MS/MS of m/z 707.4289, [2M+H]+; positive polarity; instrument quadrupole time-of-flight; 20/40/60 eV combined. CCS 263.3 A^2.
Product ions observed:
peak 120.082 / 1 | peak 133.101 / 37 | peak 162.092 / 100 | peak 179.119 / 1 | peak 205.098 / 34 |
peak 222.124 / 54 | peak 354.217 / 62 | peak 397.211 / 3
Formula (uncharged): C21H27N3O2
Annotation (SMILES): CC(=O)Nc1cccc(C(C)NC(=O)NC(C)c2cc(C)ccc2C)c1
